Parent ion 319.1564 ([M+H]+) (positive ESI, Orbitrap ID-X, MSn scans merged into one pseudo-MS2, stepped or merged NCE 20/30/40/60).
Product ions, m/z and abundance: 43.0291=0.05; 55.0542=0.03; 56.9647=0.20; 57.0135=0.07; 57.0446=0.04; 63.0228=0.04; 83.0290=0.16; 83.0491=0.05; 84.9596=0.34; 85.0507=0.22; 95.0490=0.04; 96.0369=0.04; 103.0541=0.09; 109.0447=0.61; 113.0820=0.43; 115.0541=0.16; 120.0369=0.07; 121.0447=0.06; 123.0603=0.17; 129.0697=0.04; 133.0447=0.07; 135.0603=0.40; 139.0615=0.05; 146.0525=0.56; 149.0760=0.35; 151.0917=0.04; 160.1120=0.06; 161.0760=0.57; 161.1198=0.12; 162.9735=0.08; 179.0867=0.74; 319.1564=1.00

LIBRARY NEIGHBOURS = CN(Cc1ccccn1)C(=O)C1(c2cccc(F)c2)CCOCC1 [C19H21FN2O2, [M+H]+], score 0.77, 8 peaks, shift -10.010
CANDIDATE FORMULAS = C16H19FN4O2 (-0.3 ppm), C8H21ClF2N8O (-1.2 ppm), C16H27FOS2 (+1.2 ppm), C15H23FO6 (+4.0 ppm), C19H26S2 (+4.8 ppm); 20 CHNOPSFCl formulas within 5 ppm
FORMULA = C16H19FN4O2
SMILES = CCn1cnnc1NC(=O)C1(c2cccc(F)c2)CCOCC1
